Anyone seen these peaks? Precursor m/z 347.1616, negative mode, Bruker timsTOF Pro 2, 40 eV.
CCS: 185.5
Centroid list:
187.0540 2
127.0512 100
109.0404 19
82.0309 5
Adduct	[M+HCOO]-
Candidate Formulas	C10H22N8OS (-1.1 ppm), C17H22N2O3 (+1.2 ppm), C16H27ClO3 (-4.9 ppm), C17H22F4 (-7.8 ppm); 21 CHNOPSFCl formulas within 10 ppm
Formula	C17H22N2O3
Fragments	127.0512 C5H7N2O2-, 109.0404 C5H5N2O-, 82.0309 C4H4NO-
Smiles	O=C1CCC(C(=O)N2CCC(c3ccccc3CO)CC2)N1
